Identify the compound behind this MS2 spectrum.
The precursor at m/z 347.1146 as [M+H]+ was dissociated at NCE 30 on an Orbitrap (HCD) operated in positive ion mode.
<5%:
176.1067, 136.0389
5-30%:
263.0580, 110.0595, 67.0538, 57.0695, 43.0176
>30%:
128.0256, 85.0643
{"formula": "C18H19ClN2O3", "smiles": "C1CCOC1COc1cccc(NC(=O)Nc2ccc(Cl)cc2)c1"}
